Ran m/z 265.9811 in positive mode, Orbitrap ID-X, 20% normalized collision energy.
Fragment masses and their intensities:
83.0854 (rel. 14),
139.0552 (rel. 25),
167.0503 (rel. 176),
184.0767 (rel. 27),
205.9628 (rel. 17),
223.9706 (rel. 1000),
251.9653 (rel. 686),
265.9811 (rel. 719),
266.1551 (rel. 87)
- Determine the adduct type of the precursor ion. [M+H]+
- Which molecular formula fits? C11H8BrNO2
- What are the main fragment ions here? 251.9653 C10H7BrNO2+, 223.9706 C9H7BrNO+
- Output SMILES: COC(=O)c1ccc2c(Br)cccc2n1
- Identified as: Methyl 5-bromoquinoline-2-carboxylate
